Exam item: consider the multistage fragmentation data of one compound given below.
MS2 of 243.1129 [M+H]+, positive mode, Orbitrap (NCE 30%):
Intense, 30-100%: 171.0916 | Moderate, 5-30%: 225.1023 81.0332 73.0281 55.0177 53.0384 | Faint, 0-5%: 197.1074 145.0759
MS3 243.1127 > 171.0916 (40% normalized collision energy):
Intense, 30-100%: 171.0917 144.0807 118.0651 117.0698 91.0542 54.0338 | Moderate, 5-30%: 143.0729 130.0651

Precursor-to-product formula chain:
C14H15N2O2+ -(C3H4O2)-> C11H11N2+
What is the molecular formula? C14H14N2O2
Give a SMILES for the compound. O=C(O)C1CCC1n1cc(-c2ccccc2)cn1
